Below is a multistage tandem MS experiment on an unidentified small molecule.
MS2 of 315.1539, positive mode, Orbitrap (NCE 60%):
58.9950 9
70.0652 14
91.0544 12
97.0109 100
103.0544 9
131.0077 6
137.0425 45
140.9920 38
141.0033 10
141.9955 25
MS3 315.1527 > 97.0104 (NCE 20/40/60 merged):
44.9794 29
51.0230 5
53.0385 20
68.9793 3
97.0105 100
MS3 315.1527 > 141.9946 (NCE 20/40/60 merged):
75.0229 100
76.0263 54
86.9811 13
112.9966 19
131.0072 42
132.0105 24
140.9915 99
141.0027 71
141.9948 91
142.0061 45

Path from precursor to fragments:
C18H23N2OS+ -(C13H18N2O)-> C5H5S+
adduct: [M+H-H2O]+
formula: C18H24N2O2S
smiles: CC(O)(CNC(=O)NCCCc1ccccc1)Cc1ccsc1
